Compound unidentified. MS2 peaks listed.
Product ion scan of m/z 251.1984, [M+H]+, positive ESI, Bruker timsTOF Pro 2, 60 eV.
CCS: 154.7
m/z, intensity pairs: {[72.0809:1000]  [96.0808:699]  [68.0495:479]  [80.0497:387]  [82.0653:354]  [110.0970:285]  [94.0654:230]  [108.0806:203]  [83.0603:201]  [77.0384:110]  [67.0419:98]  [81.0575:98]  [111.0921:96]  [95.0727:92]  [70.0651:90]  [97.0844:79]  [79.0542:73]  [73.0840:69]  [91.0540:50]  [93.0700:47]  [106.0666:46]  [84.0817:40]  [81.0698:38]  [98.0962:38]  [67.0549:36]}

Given [M+H]+, one obtains M = 251.1984 - 1.0073 = 250.1911 Da.
Candidates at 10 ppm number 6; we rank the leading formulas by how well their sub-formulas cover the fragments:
C12H22N6 +2.1 ppm, 97%
C9H23FN6O -2.5 ppm, 28%
C11H27ClN4 -5.2 ppm, 20%
C11H26N2O4 +7.5 ppm, 20%
Of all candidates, C12H22N6 explains the product ions best (+2.1 ppm, RDBE 5).
Main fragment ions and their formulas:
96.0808 C6H10N+, loss of C6H13N5
82.0653 C5H8N+, loss of C7H15N5
80.0497 C5H6N+, loss of C7H17N5
72.0809 C4H10N+, loss of C8H13N5
68.0495 C4H6N+, loss of C8H17N5
This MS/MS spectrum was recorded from CC(c1nnnn1C)N1C2CCC1CN(C)CC2, which has the formula C12H22N6.
